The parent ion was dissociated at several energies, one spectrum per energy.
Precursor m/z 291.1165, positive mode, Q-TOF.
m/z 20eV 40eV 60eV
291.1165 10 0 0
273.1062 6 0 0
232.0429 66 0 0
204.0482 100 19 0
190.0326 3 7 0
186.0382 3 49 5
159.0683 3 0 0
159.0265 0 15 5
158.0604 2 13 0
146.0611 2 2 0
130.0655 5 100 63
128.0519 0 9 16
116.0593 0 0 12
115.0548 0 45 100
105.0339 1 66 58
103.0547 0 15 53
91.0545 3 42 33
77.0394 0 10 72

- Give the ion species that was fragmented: [M+H]+
- Peak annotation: 232.0429 C12H10NO2S+, 204.0482 C11H10NOS+, 186.0382 C11H8NS+, 158.0604 C10H8NO+, 130.0655 C9H8N+, 128.0519 C6H10NS+, 77.0394 C6H5+
- Molecular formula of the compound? C15H18N2O2S
- What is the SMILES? CCCNC(=O)CSCc1cc(-c2ccccc2)on1
